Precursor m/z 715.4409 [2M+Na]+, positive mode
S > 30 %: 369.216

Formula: C20H30N2O3
Fragments: 369.216 C20H30N2NaO3+
Rdbe: 7
Instrument: Bruker timsTOF Pro 2
Collision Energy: 60 eV
Ccs: 280.4
